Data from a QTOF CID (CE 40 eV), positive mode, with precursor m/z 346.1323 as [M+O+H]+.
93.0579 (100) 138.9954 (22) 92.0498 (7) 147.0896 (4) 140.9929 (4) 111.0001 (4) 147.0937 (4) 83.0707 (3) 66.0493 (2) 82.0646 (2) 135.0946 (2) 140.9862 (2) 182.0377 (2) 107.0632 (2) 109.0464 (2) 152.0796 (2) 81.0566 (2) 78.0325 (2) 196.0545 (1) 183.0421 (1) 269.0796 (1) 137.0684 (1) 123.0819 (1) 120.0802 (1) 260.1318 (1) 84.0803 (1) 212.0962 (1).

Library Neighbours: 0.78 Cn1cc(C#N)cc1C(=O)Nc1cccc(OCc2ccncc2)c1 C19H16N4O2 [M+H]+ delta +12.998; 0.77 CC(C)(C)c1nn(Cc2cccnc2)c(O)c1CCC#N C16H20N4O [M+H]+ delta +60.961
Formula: C18H20ClN3O
Smiles: O=C(c1ccc(Cl)cc1)N1CCCN(Cc2ccccn2)CC1
